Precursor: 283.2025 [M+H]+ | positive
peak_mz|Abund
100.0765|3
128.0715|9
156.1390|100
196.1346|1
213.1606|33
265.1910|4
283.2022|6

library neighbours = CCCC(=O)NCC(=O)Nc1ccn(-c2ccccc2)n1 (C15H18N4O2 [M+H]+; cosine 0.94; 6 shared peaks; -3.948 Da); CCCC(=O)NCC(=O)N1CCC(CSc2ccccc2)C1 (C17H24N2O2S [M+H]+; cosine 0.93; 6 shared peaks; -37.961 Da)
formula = C15H26N2O3
smiles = C(=O)(CNC(=O)CCC)N1CCOCC2(CCCC2)C1
instrument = Bruker timsTOF Pro 2
collision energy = 20 eV
